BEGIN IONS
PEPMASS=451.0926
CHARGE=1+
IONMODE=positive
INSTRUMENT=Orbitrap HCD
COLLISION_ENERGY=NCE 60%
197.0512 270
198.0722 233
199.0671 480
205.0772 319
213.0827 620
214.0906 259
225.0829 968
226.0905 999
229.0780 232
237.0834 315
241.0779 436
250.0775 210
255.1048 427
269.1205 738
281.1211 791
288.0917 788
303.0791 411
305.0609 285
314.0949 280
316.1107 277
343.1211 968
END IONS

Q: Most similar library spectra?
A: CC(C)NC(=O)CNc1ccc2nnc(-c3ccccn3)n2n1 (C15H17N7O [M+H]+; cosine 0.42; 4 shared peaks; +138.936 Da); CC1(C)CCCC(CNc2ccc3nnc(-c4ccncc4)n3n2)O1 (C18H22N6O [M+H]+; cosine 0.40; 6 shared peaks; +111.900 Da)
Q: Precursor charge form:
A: [M+H]+
Q: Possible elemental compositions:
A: C17H16FN6O6P (+0.1 ppm), C25H20FO3PS (-0.3 ppm), C16H12F2N8O6 (+1.2 ppm), C16H23N2O9PS (-1.9 ppm), C14H17F3N8O2S2 (-3.3 ppm); 187 CHNOPSFCl formulas within 5 ppm
Q: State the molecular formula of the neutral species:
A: C17H16FN6O6P
Q: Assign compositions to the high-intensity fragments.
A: 197.0512 C12H6FN2+
Q: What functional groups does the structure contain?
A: phosphate, carbamate, benzene ring, pyridine, aryl fluoride
Q: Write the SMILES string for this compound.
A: Cn1nnc(-c2ccc(-c3ccc(N4CC(COP(=O)(O)O)OC4=O)cc3F)cn2)n1
Q: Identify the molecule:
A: Tedizolid phosphate
